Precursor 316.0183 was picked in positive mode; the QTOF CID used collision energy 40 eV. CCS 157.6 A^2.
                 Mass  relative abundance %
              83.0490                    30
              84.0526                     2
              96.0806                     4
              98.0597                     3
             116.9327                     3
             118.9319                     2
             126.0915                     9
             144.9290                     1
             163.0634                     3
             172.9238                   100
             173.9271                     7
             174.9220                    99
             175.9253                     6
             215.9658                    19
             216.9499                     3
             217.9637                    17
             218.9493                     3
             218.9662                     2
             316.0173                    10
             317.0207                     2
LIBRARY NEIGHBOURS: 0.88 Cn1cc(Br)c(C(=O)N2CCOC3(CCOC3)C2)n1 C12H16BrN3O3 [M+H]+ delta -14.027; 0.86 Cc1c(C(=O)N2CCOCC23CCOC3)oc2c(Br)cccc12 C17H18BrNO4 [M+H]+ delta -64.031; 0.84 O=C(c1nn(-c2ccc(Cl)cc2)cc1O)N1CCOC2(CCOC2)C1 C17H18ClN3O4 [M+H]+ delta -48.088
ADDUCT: [M+H]+
NEUTRAL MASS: 315.0106
FORMULA: C12H14BrNO4
PRECURSOR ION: C12H15BrNO4+
GROUPS: amide, morpholine, furan, aryl bromide
SMILES: O=C(c1cc(Br)co1)N1CCOCC12CCOC2
